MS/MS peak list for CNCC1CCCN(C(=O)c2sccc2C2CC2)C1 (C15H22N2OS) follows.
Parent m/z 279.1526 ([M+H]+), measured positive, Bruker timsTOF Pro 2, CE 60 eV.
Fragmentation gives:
abundant, > 30 %: 77.0396 [C6H5+] / 79.0553 [C6H7+] / 123.0272 [C7H7S+]
less abundant, 5–30 %: 97.0115 [C5H5S+]
low abundance, ≤ 5 %: 121.0114 [C7H5S+] / 122.0188 [C7H6S+] / 151.0218 [C8H7OS+]
CCS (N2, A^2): 165.3
